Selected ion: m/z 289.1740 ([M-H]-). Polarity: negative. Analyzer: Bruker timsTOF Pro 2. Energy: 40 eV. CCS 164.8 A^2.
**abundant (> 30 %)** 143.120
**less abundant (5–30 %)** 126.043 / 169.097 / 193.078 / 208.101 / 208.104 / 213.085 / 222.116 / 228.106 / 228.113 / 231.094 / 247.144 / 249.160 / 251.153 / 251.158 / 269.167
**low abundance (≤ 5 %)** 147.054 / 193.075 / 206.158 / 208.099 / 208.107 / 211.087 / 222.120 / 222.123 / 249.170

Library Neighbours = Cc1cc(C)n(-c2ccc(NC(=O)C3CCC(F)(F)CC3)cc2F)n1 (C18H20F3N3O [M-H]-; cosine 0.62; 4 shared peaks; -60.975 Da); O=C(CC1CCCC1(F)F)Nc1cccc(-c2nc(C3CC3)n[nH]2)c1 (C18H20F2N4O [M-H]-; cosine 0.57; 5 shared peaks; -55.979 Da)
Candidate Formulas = C16H28ClFO (0.0 ppm), C9H22N8O3 (-0.7 ppm), C17H26N2S (-1.4 ppm), C14H24F2N2O2 (+2.4 ppm), C7H21F3N8O (+7.7 ppm); 11 CHNOPSFCl formulas within 10 ppm
Formula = C14H24F2N2O2
Precursor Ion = C14H23F2N2O2-
Smiles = CC(C)C(CC)(NC(=O)C1CCC(F)(F)CC1)C(N)=O
